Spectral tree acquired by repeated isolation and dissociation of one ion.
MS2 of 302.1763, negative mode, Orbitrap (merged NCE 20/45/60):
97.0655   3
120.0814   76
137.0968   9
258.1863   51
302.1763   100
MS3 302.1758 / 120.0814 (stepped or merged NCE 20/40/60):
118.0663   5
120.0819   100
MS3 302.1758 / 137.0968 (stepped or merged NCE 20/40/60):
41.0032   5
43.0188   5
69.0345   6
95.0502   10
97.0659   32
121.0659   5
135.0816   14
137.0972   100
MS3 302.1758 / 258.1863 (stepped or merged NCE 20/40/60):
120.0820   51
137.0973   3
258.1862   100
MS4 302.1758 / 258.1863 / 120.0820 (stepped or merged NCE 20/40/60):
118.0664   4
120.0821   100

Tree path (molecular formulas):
C18H24NO3-, minus C10H14O3 gives C8H10N-
C18H24NO3-, minus C9H11NO2 gives C9H13O-
C18H24NO3-, minus CO2 gives C17H24NO-, minus C9H14O gives C8H10N-
Ionization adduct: [M-H]-. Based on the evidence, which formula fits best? C18H25NO3. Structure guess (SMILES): Cc1ccc(NC(=O)C2CCC(C)(C(=O)O)C2(C)C)cc1C.
